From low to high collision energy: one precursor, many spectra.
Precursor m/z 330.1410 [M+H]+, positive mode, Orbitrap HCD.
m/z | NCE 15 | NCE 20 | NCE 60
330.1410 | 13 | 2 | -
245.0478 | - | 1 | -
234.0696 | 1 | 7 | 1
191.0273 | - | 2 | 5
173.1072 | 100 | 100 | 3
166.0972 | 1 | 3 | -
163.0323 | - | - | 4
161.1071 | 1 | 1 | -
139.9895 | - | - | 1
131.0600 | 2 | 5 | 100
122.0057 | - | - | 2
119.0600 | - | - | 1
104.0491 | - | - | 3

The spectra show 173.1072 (C11H13N2+) as the strongest signal at low energy, with 131.0600 (C8H7N2+) taking its place at high energy.
{"fragments": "173.1072 C11H13N2+; 131.0600 C8H7N2+", "formula": "C18H17F2N3O", "smiles": "CC(C)n1nc(CNC(=O)c2ccc(F)c(F)c2)c2ccccc21", "name": "3,4-DIFLUORO-N-{[1-(PROPAN-2-YL)-1H-INDAZOL-3-YL]METHYL}BENZAMIDE"}
